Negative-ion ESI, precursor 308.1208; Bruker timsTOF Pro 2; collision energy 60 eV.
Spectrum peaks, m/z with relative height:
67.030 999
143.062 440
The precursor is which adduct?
[M-H]-
What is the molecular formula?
C18H16FN3O
What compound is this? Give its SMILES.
Cc1cc(CNC(=O)c2ccc(-n3ccnc3)cc2)ccc1F
